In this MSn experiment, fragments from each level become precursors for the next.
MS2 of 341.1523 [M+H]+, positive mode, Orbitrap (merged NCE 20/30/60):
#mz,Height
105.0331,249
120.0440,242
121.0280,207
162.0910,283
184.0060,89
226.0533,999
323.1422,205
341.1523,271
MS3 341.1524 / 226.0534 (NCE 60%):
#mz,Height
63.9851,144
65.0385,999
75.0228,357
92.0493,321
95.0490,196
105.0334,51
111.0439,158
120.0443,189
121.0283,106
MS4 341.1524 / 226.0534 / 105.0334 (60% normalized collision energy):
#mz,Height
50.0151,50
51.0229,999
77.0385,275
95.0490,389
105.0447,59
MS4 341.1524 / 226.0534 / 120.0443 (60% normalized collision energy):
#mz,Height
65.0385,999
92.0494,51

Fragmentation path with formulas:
C16H25N2O4S+, minus C6H13NO gives C10H12NO3S+, minus C3H7NO2S gives C7H5O+
C16H25N2O4S+, minus C6H13NO gives C10H12NO3S+, minus C3H6O2S gives C7H6NO+
Determine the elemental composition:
C16H24N2O4S
Annotation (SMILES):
c1cc(S(=O)(=O)NC(C)C)ccc1C(=O)N1CCC(C)C(O)C1
Structure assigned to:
4-(3-hydroxy-4-methylpiperidine-1-carbonyl)-N-(propan-2-yl)benzene-1-sulfonamide
